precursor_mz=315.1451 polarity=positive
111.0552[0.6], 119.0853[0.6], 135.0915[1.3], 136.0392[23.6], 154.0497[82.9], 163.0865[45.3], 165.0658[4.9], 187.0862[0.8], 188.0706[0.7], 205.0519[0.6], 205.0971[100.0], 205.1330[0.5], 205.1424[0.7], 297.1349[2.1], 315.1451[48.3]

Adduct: [M+H]+
Formula: C16H18N4O3
Fragments: 205.0971 C11H13N2O2+, 163.0865 C9H11N2O+, 136.0392 C7H6NO2+
Smiles: Cc1ccc(OC2CCN(C(=O)c3cccn(C)c3=O)C2)nn1
Instrument: Orbitrap ID-X
Collision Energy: 20% (normalized)
